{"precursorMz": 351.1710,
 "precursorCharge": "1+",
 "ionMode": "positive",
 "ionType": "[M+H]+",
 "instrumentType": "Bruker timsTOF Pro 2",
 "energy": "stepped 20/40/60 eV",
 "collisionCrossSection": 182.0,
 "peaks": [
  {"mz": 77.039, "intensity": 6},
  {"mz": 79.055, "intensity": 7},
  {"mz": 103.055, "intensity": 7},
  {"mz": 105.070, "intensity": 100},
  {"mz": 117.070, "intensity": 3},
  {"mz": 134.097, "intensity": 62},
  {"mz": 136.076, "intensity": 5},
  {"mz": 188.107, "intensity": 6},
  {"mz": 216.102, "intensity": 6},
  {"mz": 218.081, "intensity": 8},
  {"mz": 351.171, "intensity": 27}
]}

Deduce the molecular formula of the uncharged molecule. C21H22N2O3
What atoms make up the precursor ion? C21H23N2O3+
Top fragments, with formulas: 218.081 C12H12NO3+; 134.097 C9H12N+; 105.070 C8H9+
The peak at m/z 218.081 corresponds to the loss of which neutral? C9H11N
Propose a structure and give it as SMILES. C(=O)(C1CC(=O)N(CCc2ccccc2)C1)N1CCOc2ccccc21
